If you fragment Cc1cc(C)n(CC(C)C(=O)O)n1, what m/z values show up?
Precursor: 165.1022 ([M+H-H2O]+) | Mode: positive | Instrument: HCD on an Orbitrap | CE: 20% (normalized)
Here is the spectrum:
#Mass,Rel. Int. %,assignment
41.0384,13,C3H5+
69.0332,100,C4H5O+
109.0757,6,C6H9N2+
165.1023,63,C9H13N2O+
